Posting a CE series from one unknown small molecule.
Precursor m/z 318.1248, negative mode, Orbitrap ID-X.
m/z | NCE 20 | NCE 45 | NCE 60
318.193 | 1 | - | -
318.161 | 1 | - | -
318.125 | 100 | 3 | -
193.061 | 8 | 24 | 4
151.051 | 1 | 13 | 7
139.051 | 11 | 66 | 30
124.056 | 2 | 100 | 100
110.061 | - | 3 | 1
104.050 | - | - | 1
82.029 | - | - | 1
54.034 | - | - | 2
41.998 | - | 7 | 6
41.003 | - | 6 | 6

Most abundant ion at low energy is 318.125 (C16H17FN3O3-); at high energy it is 124.056 (C7H7FN-).
Which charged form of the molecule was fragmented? [M-H]-. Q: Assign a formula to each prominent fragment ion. 193.061 C9H9N2O3-; 151.051 C7H7N2O2-; 139.051 C6H7N2O2-; 124.056 C7H7FN-. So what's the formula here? C16H18FN3O3. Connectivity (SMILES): Cc1ccc(NC(=O)CCc2c(C)[nH]c(=O)n(C)c2=O)cc1F.
